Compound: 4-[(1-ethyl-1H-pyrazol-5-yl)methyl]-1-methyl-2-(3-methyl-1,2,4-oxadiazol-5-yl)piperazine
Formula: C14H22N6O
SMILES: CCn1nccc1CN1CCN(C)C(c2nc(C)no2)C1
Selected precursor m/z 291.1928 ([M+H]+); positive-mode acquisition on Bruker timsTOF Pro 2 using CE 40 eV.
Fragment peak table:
≤ 5 %: m/z 97.0766, 111.0924
5–30 %: m/z 98.0845
> 30 %: m/z 81.0453, 109.0768
CCS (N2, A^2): 165.8
